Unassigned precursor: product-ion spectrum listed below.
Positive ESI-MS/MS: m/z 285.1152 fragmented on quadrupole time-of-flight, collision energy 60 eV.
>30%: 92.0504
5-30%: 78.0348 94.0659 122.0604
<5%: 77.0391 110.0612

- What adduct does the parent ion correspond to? [M+H]+
- Neutral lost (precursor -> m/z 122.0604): C8H6FN3
- Formula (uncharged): C15H13FN4O
- What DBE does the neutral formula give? 11
- Give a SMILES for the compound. COc1ncccc1CNc1ncnc2c(F)cccc12
